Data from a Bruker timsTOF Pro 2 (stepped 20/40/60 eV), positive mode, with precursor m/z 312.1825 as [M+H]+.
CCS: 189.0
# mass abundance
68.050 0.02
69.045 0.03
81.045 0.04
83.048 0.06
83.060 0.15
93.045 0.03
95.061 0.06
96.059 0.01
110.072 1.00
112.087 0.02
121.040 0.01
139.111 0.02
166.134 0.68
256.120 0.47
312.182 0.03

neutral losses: C4H8 (butene) to 256.120
formula: C17H21N5O
name: 2-[(1-tert-butyl-1H-pyrazol-4-yl)amino]-N-(3-cyanophenyl)propanamide
smiles: CC(Nc1cnn(C(C)(C)C)c1)C(=O)Nc1cccc(C#N)c1
